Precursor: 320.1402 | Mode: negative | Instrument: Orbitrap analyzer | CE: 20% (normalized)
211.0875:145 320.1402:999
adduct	[M-H]-
candidate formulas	C19H19N3O2 (-0.8 ppm), C16H23ClF3N (+1.1 ppm), C11H21ClFN7O (-1.7 ppm), C8H21F2N5O6 (+4.6 ppm); 17 CHNOPSFCl formulas within 5 ppm
formula	C19H19N3O2
fragments	211.0875 C13H11N2O-
smiles	Cc1ccc(OC2CCN(C(=O)c3ccc4cc[nH]c4c3)C2)nc1
